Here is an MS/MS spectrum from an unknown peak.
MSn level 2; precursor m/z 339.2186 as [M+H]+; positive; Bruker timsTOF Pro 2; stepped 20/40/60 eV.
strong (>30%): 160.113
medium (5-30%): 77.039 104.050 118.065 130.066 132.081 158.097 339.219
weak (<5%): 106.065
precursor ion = C20H27N4O+
diagnostic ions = 77.039 = phenyl
formula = C20H26N4O
rdbe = 10
groups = amide; aniline nitrogen; benzene ring; pyridine; piperidine
smiles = CN(C)c1ccnc(C(=O)N(C)C2CCCN(c3ccccc3)C2)c1
